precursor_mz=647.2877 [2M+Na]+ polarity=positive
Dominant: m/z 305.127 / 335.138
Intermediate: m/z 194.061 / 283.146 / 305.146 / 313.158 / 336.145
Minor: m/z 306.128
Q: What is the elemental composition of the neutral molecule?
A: C15H21FN2O4
Q: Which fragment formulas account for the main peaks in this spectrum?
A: 335.138 C15H21FN2NaO4+; 305.127 C14H19FN2NaO3+; 194.061 C10H9FNO2+
Q: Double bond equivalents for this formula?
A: 6
Q: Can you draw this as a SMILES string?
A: CC(CO)CNC(=O)NCCc1cc(F)cc2c1OCOC2
Q: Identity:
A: 1-[2-(6-fluoro-2,4-dihydro-1,3-benzodioxin-8-yl)ethyl]-3-(3-hydroxy-2-methylpropyl)urea
Q: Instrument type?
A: Bruker timsTOF Pro 2
Q: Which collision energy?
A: 40 eV
Q: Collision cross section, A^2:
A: 236.7
